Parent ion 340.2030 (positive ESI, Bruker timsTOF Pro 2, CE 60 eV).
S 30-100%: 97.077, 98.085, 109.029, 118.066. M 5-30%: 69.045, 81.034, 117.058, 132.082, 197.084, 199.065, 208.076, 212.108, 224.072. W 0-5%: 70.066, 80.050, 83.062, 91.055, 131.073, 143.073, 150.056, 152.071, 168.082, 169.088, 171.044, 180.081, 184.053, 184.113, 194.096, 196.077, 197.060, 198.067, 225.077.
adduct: [M+H]+
precursor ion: C20H26N3O2+
fragments: 118.066 C8H8N+; 109.029 C6H5O2+; 98.085 C5H10N2+
formula: C20H25N3O2
groups: amide, secondary amine, aniline nitrogen, benzene ring, furan
smiles: CC1Cc2ccccc2N1Cc1ccoc1C(=O)N1CCCNCC1
